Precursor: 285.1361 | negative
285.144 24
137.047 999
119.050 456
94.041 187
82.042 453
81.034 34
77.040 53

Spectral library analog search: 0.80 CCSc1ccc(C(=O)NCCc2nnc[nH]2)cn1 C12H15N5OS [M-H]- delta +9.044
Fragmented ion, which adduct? [M-H]-
Which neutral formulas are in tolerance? C15H18N4O2 (+1.4 ppm), C12H22ClF3N2 (+3.5 ppm), C14H22O6 (+6.1 ppm); 24 CHNOPSFCl formulas within 10 ppm
Give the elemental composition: C15H18N4O2
Annotated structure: O=C(NCCc1ncn[nH]1)C1(c2ccccc2)CCCO1
State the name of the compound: 2-phenyl-N-[2-(1H-1,2,4-triazol-5-yl)ethyl]oxolane-2-carboxamide
Instrument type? Bruker timsTOF Pro 2
Collision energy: 40 eV
CCS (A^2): 169.6
